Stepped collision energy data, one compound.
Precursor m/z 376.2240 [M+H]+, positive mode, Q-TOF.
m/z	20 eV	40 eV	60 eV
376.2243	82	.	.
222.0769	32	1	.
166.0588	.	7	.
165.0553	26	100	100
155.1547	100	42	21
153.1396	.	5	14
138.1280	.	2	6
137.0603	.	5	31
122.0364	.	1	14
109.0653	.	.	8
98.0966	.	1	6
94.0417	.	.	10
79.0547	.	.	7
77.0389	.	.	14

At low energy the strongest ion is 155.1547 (C9H19N2+), but at high energy 165.0553 (C9H9O3+) outgrows it.
{"fragments": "222.0769 C11H12NO4+, 165.0553 C9H9O3+, 155.1547 C9H19N2+, 153.1396 C9H17N2+, 137.0603 C8H9O2+, 77.0389 C6H5+", "formula": "C20H29N3O4", "smiles": "C(=O)(CNC(=O)c1ccc(OC)c(OC)c1)N1CC2CCCCN2CC1C", "name": "3,4-dimethoxy-N-(2-{3-methyl-octahydro-1H-pyrido[1,2-a]pyrazin-2-yl}-2-oxoethyl)benzamide"}
